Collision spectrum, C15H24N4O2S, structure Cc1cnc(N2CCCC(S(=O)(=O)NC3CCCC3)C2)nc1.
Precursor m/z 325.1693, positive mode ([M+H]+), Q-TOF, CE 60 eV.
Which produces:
93.045 33
120.056 8
122.072 41
134.072 10
147.080 7
148.088 100
176.119 18
CCS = 174.3
